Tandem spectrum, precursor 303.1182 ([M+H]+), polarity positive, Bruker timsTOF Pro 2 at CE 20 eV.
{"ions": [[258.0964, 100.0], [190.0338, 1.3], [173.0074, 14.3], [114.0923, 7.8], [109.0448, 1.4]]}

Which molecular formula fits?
C13H19FN2O3S
Which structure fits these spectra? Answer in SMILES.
CCC(CC)(NS(=O)(=O)c1c(C)cccc1F)C(N)=O
